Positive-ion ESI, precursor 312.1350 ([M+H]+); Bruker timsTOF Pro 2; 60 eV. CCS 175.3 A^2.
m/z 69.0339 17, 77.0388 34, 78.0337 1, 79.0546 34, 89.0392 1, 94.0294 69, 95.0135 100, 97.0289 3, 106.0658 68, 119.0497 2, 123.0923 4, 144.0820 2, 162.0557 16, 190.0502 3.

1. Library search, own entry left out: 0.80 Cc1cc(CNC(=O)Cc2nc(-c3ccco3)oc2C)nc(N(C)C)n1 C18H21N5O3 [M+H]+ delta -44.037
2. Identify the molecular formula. C17H17N3O3
3. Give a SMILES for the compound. O=C(Cc1nc(-c2ccco2)oc1C)NCc1cccc(C)n1
